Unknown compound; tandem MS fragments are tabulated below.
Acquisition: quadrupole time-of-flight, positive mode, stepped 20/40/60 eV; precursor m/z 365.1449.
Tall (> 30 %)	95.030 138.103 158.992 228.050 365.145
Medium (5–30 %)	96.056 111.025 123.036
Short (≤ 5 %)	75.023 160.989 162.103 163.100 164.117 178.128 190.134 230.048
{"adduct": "[M+H]+", "formula": "C17H21FN4O2S", "smiles": "O=S(=O)(c1ccccc1F)N1CCCC1c1nnc2n1CCCCC2"}
